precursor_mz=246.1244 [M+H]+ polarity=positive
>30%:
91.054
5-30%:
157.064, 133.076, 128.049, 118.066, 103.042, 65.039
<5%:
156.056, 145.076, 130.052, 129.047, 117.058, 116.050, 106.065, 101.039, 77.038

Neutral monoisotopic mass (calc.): 245.1164. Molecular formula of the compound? C13H15N3O2. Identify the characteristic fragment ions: 77.038 = phenyl. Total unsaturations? 8. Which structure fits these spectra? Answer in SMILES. CCOC(=O)c1ncn(-c2ccc(C)cc2)c1N. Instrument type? Bruker timsTOF Pro 2. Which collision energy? 60 eV. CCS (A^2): 156.3.
